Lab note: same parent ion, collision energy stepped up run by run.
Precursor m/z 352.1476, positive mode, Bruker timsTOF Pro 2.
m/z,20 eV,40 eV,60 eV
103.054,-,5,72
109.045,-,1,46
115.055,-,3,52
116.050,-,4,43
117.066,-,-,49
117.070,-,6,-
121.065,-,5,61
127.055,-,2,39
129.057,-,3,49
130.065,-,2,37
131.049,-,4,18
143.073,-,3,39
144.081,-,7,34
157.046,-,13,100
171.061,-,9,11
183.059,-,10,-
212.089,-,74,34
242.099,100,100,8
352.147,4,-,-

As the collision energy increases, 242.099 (C12H14F2NO2+) gives way to 157.046 (C8H7F2O+) as the dominant ion.
Which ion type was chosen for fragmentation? [M+H]+. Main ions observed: 242.099 C12H14F2NO2+, 212.089 C11H12F2NO+, 157.046 C8H7F2O+, 144.081 C10H10N+, 143.073 C10H9N+, 131.049 C9H7O+, 130.065 C9H8N+, 129.057 C9H7N+. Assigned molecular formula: C17H19F2N3O3. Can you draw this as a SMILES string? FC(F)Oc1cccc(C2CN(Cc3nc(C4CC4)no3)CCO2)c1. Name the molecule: 4-[(3-cyclopropyl-1,2,4-oxadiazol-5-yl)methyl]-2-[3-(difluoromethoxy)phenyl]morpholine.
